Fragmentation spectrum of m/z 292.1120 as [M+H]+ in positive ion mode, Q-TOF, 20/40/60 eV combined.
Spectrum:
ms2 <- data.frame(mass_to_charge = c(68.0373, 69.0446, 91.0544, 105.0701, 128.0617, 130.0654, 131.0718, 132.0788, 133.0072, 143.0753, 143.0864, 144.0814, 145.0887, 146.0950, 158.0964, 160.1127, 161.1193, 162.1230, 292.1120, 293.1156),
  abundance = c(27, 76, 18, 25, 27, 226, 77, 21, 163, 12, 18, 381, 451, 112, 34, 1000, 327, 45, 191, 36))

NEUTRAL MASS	291.1041
PRECURSOR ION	C14H18N3O2S+
FRAGMENTS	160.1127 C11H14N+, 145.0887 C10H11N+, 144.0814 C10H10N+, 133.0072 C3H5N2O2S+, 130.0654 C9H8N+
FORMULA	C14H17N3O2S
RDBE	8
GROUPS	aniline nitrogen; sulfonamide; benzene ring; pyrazole
SMILES	Cc1cc(C)c2c(c1)N(S(=O)(=O)c1cn[nH]c1)CCC2
